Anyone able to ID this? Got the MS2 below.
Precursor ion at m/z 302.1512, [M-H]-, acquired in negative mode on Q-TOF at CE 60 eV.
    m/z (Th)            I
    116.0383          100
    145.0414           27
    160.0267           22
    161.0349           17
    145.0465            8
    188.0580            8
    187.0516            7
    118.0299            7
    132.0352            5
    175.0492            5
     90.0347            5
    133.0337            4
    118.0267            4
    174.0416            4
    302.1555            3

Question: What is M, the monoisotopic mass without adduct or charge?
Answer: 303.1583
Question: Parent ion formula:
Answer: C16H20N3O3-
Question: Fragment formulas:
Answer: 188.0580 C10H8N2O2-, 145.0414 C8H5N2O-, 116.0383 C7H4N2-
Question: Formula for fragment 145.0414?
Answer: C8H5N2O-
Question: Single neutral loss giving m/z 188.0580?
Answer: C6H12NO
Question: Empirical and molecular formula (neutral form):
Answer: C16H21N3O3
Question: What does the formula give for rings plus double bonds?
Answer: 8
Question: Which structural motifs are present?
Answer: alcohol, aniline nitrogen, benzene ring, pyrimidine
Question: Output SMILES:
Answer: C1CCCC(CNc2nc3ccccc3c(=O)n2CCO)O1
